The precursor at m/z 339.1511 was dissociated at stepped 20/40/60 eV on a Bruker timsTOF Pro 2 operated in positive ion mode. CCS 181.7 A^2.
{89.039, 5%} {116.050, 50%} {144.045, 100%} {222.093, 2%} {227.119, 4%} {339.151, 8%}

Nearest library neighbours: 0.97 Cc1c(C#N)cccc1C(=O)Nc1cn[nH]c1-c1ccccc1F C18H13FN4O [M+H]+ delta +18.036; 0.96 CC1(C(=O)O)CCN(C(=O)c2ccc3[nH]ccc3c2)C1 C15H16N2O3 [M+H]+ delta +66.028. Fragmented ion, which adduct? [M+H]+. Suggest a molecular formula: C20H19FN2O2. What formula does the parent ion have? C20H20FN2O2+. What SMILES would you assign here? O=C(c1cccc2cc[nH]c12)N1CCCC1COc1ccc(F)cc1. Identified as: 7-{2-[(4-fluorophenoxy)methyl]pyrrolidine-1-carbonyl}-1H-indole.
